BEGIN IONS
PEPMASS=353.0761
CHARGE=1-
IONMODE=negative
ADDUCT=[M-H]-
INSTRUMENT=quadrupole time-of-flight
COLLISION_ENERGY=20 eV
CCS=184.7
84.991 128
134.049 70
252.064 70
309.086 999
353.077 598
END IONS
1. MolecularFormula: C16H13F3N2O4
2. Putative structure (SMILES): CN(Cc1ccccc1OC(F)(F)F)C(=O)c1ccc(C(=O)O)nc1
